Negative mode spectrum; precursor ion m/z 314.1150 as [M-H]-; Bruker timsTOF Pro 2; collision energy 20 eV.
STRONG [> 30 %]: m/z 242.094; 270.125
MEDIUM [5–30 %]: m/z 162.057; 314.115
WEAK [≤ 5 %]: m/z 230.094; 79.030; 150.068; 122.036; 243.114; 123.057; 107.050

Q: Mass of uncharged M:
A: 315.1219
Q: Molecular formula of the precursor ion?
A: C16H16N3O4-
Q: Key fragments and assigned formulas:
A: 270.125 C15H16N3O2-, 242.094 C13H12N3O2-, 162.057 C9H8NO2-, 79.030 C4H3N2-
Q: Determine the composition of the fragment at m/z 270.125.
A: C15H16N3O2-
Q: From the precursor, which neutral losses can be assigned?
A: CO2 (carbon dioxide) to 270.125
Q: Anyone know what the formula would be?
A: C16H17N3O4
Q: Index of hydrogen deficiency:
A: 10
Q: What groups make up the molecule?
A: carboxylic acid, amide, benzene ring
Q: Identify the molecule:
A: 5-{[2-(3-ethoxyphenyl)ethyl]carbamoyl}pyrazine-2-carboxylic acid
Q: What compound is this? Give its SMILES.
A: CCOc1cccc(CCNC(=O)c2cnc(C(=O)O)cn2)c1
